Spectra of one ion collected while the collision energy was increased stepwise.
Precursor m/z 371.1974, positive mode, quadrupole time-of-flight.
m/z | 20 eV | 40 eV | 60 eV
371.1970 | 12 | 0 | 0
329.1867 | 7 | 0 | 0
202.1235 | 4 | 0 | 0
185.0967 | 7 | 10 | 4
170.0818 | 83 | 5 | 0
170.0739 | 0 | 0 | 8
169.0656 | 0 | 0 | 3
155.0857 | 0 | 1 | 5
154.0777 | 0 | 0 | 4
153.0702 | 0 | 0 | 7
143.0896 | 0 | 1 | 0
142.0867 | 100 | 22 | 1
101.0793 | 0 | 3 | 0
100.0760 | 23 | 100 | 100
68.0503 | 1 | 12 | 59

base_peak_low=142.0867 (C7H12NO2+); base_peak_high=100.0760 (C5H10NO+)
1. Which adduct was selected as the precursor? [M+H]+
2. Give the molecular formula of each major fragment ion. 170.0818 C8H12NO3+; 142.0867 C7H12NO2+; 100.0760 C5H10NO+; 68.0503 C4H6N+
3. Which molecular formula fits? C21H26N2O4
4. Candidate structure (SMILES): COc1ccc2ccccc2c1CCNC(=O)C1CC(OC)CN1C(C)=O
